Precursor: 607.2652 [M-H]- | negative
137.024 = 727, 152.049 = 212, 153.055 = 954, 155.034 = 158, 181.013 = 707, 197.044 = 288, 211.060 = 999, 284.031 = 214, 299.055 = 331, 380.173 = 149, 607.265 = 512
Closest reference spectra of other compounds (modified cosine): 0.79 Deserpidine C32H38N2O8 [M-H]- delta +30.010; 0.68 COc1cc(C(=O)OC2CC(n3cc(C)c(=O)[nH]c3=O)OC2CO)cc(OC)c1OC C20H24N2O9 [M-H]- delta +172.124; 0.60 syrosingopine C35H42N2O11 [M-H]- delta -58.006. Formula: C33H40N2O9. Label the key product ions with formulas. 211.060 C10H11O5-; 197.044 C9H9O5-; 155.034 C7H7O4-; 153.055 C8H9O3-. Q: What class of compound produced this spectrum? Alkaloids and derivatives > Yohimbine alkaloids. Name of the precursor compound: reserpine. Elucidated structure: COC(=O)C1C2CC3c4[nH]c5cc(OC)ccc5c4CCN3CC2CC(OC(=O)c2cc(OC)c(OC)c(OC)c2)C1OC. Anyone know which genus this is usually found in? Rauvolfia. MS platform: Orbitrap ID-X. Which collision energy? stepped or merged NCE 20/30/45/60.
